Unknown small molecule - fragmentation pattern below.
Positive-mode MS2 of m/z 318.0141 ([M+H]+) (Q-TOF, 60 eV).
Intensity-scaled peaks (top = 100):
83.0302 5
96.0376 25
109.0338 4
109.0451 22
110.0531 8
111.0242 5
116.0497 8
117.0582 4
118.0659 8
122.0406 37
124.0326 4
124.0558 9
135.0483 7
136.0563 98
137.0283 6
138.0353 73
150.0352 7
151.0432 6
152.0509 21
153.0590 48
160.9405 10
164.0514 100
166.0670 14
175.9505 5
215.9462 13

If [M+H]+ is correct, the neutral compound is 318.0141 - 1.0073 = 317.0068 Da.
Allowing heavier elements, C12H13BrFNO3 fits at +1.7 ppm (RDBE 6).
Product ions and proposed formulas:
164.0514 C9H7FNO+, loss of C3H7BrO2
153.0590 C8H8FNO+, loss of C4H6BrO2
152.0509 C8H7FNO+, loss of C4H7BrO2
136.0563 C8H7FN+, loss of C4H7BrO3
122.0406 C7H5FN+, loss of C5H9BrO3
109.0451 C7H6F+, loss of C5H8BrNO3; fluorobenzyl
96.0376 C6H5F+, loss of C6H9BrNO3
Substructure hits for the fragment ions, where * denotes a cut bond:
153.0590 *c1cc2c(cc1F)OCCN2*
152.0509 *c1cc2c(cc1F)OCCN2*
Solution: 1-(6-bromo-7-fluoro-3,4-dihydro-2H-1,4-benzoxazin-4-yl)-2-ethoxyethan-1-one (C12H13BrFNO3), SMILES CCOCC(=O)N1CCOc2cc(F)c(Br)cc21.
